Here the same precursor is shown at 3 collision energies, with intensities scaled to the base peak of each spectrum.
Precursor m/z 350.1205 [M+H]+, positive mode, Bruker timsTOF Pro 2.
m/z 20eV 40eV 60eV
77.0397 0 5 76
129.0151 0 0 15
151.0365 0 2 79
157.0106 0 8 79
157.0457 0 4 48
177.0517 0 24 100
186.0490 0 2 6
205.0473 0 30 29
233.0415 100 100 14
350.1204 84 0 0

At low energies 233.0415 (C13H7F2O2+) dominates the spectrum; 177.0517 (C11H7F2+) does so at high energies.
Exercise: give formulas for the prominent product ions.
233.0415 C13H7F2O2+, 205.0473 C12H7F2O+, 177.0517 C11H7F2+, 157.0106 C7H3F2O2+, 129.0151 C6H3F2O+
Which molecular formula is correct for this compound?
C18H17F2NO4
Give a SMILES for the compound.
COCC1(O)CN(C(=O)c2cc(F)c(Oc3ccccc3)c(F)c2)C1
